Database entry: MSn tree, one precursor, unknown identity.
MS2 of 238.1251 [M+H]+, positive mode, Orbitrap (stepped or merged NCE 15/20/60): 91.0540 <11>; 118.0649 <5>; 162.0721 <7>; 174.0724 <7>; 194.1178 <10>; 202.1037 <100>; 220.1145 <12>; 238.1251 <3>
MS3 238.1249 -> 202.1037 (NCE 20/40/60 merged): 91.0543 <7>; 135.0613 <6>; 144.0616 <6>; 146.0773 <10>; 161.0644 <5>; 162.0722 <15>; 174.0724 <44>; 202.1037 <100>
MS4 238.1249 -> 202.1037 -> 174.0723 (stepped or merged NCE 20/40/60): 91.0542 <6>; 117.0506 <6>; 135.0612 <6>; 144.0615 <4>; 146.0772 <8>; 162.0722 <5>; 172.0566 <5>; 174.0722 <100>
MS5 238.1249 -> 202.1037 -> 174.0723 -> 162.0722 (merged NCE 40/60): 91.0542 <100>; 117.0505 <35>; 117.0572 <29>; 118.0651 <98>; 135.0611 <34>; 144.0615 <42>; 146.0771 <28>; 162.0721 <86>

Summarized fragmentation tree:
C11H17BNO4+ -(H4O2)-> C11H13BNO2+ -(C2H4)-> C9H9BNO2+ -(C)-> C8H9BNO2+
Question: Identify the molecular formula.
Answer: C11H16BNO4
Question: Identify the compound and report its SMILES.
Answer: C(CCO)Oc1cccc2c1B(O)OC2CN
Question: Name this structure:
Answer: Epetraborole
